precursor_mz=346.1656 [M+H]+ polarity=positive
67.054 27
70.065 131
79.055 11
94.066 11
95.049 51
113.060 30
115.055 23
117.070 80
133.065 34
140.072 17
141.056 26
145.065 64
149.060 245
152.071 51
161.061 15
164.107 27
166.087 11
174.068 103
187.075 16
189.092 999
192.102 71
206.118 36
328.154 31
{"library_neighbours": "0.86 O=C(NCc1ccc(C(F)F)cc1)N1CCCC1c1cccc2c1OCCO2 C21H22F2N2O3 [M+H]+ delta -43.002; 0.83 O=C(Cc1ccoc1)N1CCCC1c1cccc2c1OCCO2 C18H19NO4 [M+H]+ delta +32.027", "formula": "C19H23NO5", "fragments": "189.092 C12H13O2+, 174.068 C11H10O2+, 149.060 C9H9O2+, 117.070 C9H9+, 70.065 C4H8N+", "smiles": "O=C(O)C1CCC(C(=O)N2CCCC2c2cccc3c2OCCO3)C1", "name": "rac-(1R,3S)-3-[2-(2,3-dihydro-1,4-benzodioxin-5-yl)pyrrolidine-1-carbonyl]cyclopentane-1-carboxylic acid", "instrument": "Bruker timsTOF Pro 2", "collision_energy": "40 eV", "ccs": "179.4"}
